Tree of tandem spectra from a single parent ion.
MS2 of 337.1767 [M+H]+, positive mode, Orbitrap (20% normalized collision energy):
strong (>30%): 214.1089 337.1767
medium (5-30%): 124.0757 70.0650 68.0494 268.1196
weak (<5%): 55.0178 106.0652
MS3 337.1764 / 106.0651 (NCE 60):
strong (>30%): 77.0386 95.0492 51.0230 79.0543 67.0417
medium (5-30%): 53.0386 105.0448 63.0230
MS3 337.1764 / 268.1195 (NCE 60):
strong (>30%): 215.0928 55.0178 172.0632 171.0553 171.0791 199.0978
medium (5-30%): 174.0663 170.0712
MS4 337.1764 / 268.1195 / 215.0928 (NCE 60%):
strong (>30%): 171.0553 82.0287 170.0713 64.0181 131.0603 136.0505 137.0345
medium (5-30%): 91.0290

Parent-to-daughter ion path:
C18H21N6O+, minus C4H7N gives C14H14N5O+, minus C3H3N gives C11H11N4O+
FORMULA	C18H20N6O
SMILES	Cc1cc(C)n(-c2ccc(-c3noc(C4CC45CCNC5)n3)cn2)n1
